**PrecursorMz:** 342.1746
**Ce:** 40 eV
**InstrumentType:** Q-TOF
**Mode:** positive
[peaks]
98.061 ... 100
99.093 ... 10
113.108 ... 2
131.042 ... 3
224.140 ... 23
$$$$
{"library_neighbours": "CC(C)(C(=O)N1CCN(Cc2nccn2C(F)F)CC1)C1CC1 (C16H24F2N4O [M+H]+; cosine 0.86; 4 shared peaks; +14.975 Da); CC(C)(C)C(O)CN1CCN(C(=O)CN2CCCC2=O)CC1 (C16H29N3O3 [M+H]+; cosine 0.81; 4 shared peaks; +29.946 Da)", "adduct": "[M+H]+", "candidate_formulas": "C12H22F3N5O3 (-0.4 ppm), C15H21F2N5O2 (+2.9 ppm), C15H30ClFNO2P (-4.0 ppm); 35 CHNOPSFCl formulas within 10 ppm", "formula": "C15H21F2N5O2", "fragments": "224.140 C11H18N3O2+; 99.093 C5H11N2+; 98.061 C5H8NO+", "smiles": "CN1C(=O)CCC1C(=O)N1CCN(Cc2nccn2C(F)F)CC1"}
